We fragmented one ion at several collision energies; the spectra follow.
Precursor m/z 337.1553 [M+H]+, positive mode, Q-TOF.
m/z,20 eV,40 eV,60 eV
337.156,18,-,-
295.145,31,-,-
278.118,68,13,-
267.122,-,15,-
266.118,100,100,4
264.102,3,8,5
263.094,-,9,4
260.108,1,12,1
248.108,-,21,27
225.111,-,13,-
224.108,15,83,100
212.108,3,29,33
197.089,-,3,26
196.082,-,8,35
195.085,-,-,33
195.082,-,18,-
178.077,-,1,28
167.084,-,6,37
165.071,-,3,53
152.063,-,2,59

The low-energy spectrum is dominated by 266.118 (C17H16NO2+), the high-energy spectrum by 224.108 (C15H14NO+).
{"fragments": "295.145 C18H19N2O2+; 278.118 C18H16NO2+; 266.118 C17H16NO2+; 260.108 C18H14NO+; 248.108 C17H14NO+; 224.108 C15H14NO+; 212.108 C14H14NO+; 195.082 C14H11O+", "formula": "C20H20N2O3", "smiles": "C1C(C(=O)Nc2cccc(-c3ccc4c(c3)CCO4)c2)CN1C(C)=O"}
